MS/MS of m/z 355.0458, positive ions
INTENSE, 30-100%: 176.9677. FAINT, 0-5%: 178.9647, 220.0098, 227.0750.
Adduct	[M+H]+
Candidate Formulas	C13H17Cl2FN2O2S (+3.8 ppm), C12H14F3N2O3PS (-8.4 ppm), C10H17ClF2O7S (+9.5 ppm); 150 CHNOPSFCl formulas within 10 ppm
Formula	C13H17Cl2FN2O2S
Groups	tertiary amine; sulfonamide; benzene ring; piperazine; aryl fluoride; aryl chloride
Smiles	CCS(=O)(=O)N1CCN(Cc2ccc(F)c(Cl)c2Cl)CC1
Instrument	Bruker timsTOF Pro 2
Collision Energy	40 eV
Ccs	174.3
